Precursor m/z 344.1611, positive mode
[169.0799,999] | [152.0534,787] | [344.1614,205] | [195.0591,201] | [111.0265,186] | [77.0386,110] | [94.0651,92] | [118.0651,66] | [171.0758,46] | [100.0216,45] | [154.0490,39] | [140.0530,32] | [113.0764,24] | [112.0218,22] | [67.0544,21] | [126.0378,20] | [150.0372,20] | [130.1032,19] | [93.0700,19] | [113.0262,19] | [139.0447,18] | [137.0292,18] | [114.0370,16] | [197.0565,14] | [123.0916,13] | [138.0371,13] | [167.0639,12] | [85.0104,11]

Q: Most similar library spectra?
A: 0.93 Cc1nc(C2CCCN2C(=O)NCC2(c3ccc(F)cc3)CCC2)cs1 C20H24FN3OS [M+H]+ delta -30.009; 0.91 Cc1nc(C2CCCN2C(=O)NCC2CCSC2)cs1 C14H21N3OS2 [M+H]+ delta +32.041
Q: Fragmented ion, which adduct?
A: [M+H]+
Q: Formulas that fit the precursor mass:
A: C14H28F2NO2PS (-2.4 ppm), C16H23F2N3OS (+2.4 ppm), C13H30ClN3OS2 (+5.7 ppm), C14H17N9O2 (+9.6 ppm); 50 CHNOPSFCl formulas within 10 ppm
Q: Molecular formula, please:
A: C16H23F2N3OS
Q: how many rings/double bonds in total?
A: 6
Q: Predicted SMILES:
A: C1(c2csc(C)n2)CCCN1C(=O)NCC1CCC(F)(F)CC1
Q: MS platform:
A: Bruker timsTOF Pro 2
Q: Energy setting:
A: stepped 20/40/60 eV
Q: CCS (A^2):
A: 181.9
